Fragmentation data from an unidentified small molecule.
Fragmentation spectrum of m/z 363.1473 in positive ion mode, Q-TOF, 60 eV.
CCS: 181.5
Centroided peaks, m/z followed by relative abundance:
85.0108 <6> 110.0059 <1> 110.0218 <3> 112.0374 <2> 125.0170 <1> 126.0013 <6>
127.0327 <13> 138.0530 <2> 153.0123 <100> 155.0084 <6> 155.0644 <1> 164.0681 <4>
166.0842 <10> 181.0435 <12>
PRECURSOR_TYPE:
[M+H]+
State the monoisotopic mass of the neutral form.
362.1388
Best-matching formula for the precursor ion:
C15H22F3N4OS+
Write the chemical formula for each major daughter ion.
181.0435 C8H9N2OS+; 166.0842 C7H11F3N+; 164.0681 C7H9F3N+; 153.0123 C6H5N2OS+; 127.0327 C5H7N2S+; 110.0218 C3H3F3N+
What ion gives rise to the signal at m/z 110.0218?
C3H3F3N+
Proposed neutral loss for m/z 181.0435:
C7H13F3N2
Formula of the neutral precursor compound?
C15H21F3N4OS
DBE:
6
Detected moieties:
tertiary amine, urea, pyrrolidine, thiazole, trifluoromethyl
SMILES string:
O=C(NCC1CCN(CC(F)(F)F)C1)Nc1nc(C2CCC2)cs1
